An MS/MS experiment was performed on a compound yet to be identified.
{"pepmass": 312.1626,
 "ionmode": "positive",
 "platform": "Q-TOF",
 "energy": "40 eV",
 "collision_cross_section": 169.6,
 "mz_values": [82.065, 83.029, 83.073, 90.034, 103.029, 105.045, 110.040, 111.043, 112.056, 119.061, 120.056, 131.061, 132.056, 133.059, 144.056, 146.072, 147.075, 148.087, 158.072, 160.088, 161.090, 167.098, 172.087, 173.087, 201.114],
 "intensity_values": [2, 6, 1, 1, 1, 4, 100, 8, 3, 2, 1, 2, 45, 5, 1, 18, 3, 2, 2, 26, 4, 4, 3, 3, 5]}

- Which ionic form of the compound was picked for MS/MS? [M+H]+
- If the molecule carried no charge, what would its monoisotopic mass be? 311.1546
- Assign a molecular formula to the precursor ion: C17H19FN5+
- Key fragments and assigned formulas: 160.088 C9H10N3+, 132.056 C7H6N3+, 110.040 C6H5FN+
- What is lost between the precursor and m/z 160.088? C8H9FN2
- Composition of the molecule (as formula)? C17H18FN5
- SMILES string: N1(c2ncccc2C#N)CCCN(Cc2ccc(F)nc2)CC1
